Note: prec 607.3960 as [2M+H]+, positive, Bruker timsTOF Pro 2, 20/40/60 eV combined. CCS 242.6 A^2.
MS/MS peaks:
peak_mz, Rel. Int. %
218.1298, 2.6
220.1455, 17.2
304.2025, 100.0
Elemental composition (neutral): C17H25N3O2
What's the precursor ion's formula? C34H51N6O4+
Annotate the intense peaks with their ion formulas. 304.2025 C17H26N3O2+; 220.1455 C12H18N3O+
What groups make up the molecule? amide; pyrrolidine
Candidate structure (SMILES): C(=O)(N1CC2CCCC2(c2nnc(C3CC3)o2)C1)C(C)(C)C
